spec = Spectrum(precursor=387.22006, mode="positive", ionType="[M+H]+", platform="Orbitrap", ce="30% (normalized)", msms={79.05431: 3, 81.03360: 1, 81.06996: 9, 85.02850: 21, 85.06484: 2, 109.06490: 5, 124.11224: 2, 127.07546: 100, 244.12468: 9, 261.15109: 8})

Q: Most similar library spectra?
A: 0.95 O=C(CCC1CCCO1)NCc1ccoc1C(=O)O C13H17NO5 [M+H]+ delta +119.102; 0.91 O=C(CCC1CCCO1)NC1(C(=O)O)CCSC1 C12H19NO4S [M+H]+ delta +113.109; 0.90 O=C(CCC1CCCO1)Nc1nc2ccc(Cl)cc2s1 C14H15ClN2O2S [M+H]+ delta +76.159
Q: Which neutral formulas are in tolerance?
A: C12H30N6O8 (+0.7 ppm), C11H28F2N10OS (-2.2 ppm), C12H29F2N8O2P (+2.2 ppm), C21H27FN4O2 (+2.5 ppm), C21H35FOS2 (+3.7 ppm); 32 CHNOPSFCl formulas within 5 ppm
Q: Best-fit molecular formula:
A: C21H27FN4O2
Q: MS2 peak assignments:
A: 261.15109 C14H18FN4+; 244.12468 C14H15FN3+; 127.07546 C7H11O2+; 85.02850 C4H5O2+; 81.06996 C6H9+
Q: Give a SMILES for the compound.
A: C1CN(c2ncc(C#N)cc2F)CCC1C1(NC(=O)CCC2CCCO2)CC1
